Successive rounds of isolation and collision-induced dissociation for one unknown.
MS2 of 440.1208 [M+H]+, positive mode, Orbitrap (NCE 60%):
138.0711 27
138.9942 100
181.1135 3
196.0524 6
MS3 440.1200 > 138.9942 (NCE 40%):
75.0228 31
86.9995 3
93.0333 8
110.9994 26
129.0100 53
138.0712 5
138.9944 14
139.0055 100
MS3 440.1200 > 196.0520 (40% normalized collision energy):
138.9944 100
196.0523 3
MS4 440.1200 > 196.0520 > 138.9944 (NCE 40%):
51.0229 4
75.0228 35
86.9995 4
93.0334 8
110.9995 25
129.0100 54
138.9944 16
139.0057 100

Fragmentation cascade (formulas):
C20H24ClFN3O3S+ -(C13H20FN3O2S)-> C7H4ClO+
C20H24ClFN3O3S+ -(C10H13FN2O2S)-> C10H11ClNO+ -(C3H7N)-> C7H4ClO+
{"formula": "C20H23ClFN3O3S", "smiles": "O=C(NCCCS(=O)(=O)N1CCN(c2ccc(F)cc2)CC1)c1ccc(Cl)cc1"}
